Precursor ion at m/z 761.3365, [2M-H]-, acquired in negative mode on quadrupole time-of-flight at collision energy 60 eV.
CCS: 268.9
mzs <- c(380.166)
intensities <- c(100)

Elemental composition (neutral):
C18H27N3O4S
